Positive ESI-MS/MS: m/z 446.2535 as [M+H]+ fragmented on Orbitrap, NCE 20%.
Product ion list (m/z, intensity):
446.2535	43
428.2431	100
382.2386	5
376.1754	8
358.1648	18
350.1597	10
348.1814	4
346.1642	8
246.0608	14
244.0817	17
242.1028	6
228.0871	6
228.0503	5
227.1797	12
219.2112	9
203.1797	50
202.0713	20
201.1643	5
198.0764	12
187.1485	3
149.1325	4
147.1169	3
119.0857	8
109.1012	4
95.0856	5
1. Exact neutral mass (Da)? 445.2464
2. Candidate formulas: C25H35NO6 (-0.5 ppm), C20H35F4NO5 (+2.4 ppm), C14H37ClN9O3P (+3.8 ppm), C21H37ClFN5S (+4.5 ppm); 43 CHNOPSFCl formulas within 5 ppm
3. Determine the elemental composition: C25H35NO6
4. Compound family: Lipids and lipid-like molecules > Prenol lipids > Sesquiterpenoids
5. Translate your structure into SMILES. CC=C(C)C1C=CC2CC(C)CC(C)C2C1C(O)=C1C(=O)NC(CC(C)(O)C(=O)O)C1=O
6. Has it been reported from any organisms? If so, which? Chaetomium globosum
